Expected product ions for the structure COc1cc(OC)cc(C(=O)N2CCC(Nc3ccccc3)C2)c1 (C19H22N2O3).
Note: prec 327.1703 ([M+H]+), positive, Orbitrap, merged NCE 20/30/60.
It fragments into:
dominant: [122.0359 155.0700 165.0546]
intermediate: [95.0489 109.0645 125.0594 327.1704]
minor: [79.0539]
